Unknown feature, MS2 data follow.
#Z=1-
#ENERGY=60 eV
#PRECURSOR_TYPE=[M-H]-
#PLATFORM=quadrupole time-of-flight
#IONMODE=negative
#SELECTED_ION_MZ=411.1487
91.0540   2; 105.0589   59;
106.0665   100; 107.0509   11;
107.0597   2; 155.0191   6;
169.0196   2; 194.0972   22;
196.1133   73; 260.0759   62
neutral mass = 412.1569
precursor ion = C21H23N4O3S-
fragments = 260.0759 C14H14NO2S-, 155.0191 C7H7O2S-, 106.0665 C7H8N-, 105.0589 C7H7N-
formula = C21H24N4O3S
rdbe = 12
groups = amide; aniline nitrogen; sulfonamide; benzene ring; pyrazole
smiles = Cc1ccc(N(CCC(=O)Nc2cnn(C)c2)S(=O)(=O)c2ccc(C)cc2)cc1
name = N-(1-methyl-1H-pyrazol-4-yl)-3-[N-(4-methylphenyl)-4-methylbenzenesulfonamido]propanamide
